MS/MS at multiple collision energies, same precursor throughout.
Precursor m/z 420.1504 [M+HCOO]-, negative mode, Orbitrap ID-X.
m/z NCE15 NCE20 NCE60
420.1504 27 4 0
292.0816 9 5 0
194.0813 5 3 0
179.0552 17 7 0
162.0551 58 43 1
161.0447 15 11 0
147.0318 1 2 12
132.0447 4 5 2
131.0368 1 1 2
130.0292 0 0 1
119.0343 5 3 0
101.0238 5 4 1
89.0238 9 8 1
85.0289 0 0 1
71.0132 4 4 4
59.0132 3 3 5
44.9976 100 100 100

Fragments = 179.0552 C6H11O6-; 162.0551 C9H8NO2-; 161.0447 C6H9O5-; 44.9976 CHO2-
Formula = C16H25NO9
Class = Organooxygen compounds
Smiles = COC1CC(OC2OC(CO)C(O)C(O)C2O)C(=CC#N)C(O)C1OC
Name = Simmondsin
Main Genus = Simmondsia
